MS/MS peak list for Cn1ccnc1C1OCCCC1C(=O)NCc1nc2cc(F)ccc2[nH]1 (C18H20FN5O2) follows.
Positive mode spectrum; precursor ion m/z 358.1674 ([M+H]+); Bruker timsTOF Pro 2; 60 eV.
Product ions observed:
msms <- data.frame(mz = c(193.0975, 175.0877, 167.1186, 165.0659, 149.1078, 149.0515, 147.0925, 135.0919, 133.0767, 132.0686, 122.0841, 121.0765, 120.0685, 119.0606, 111.0443, 109.0398, 107.0608, 96.0686, 95.0607, 83.0610),
  intensity = c(16.5, 11.5, 47.5, 15.9, 22.4, 100.0, 52.1, 12.0, 29.1, 16.1, 38.6, 81.3, 28.5, 17.8, 34.1, 22.6, 39.1, 16.2, 29.0, 12.0),
  ann = c("C10H13N2O2+", NA, NA, "C8H9N2O2+", "C9H13N2+", "C8H6FN2+", NA, "C8H11N2+", NA, NA, NA, "C7H9N2+", NA, "C7H7N2+", "C6H7O2+", "C5H5N2O+", "C6H7N2+", NA, "C5H7N2+", "C4H7N2+"))
CCS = 179.7
